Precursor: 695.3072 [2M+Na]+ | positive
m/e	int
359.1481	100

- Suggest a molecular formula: C19H20N4O2
- Give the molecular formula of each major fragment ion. 359.1481 C19H20N4NaO2+
- MS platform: Bruker timsTOF Pro 2
- Collision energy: 40 eV
- Collision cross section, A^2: 260.1
